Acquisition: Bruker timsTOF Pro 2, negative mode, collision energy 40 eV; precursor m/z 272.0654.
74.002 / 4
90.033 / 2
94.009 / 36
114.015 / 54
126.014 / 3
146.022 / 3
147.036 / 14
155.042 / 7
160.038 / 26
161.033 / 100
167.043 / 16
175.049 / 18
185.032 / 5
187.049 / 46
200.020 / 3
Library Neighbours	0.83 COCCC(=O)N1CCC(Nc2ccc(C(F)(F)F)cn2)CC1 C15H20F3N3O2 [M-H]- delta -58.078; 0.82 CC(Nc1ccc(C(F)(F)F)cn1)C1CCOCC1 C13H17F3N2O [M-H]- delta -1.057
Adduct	[M-H]-
Formula	C11H10F3N3O2
Precursor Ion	C11H9F3N3O2-
Rdbe	7
Groups	imide; pyridine; trifluoromethyl
Smiles	CN1C(=O)CC(Nc2ccc(C(F)(F)F)cn2)C1=O
Name	1-methyl-3-{[5-(trifluoromethyl)pyridin-2-yl]amino}pyrrolidine-2,5-dione
